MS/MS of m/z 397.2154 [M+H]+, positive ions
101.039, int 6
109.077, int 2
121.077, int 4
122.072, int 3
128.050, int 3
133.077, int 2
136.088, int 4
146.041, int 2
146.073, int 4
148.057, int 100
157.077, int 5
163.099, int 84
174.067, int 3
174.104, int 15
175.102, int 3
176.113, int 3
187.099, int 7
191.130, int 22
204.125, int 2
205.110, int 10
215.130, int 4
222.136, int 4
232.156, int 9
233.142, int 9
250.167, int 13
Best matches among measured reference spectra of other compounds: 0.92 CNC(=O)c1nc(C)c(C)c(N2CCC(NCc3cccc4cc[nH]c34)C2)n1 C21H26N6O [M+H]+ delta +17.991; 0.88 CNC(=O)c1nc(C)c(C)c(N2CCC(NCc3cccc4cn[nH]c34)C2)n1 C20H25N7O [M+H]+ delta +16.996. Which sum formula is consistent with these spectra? C21H25FN6O. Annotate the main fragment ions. 250.167 C12H20N5O+, 205.110 C10H13N4O+, 148.057 C9H7FN+. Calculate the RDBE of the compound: 12. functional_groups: amide; secondary amine; benzene ring; indole; pyrrolidine; pyrimidine; aryl fluoride. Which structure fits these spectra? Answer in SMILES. CNC(=O)c1nc(C)c(C)c(N2CCC(NCc3cc4c(F)cccc4[nH]3)C2)n1. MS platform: Bruker timsTOF Pro 2. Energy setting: 60 eV. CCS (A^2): 183.8.
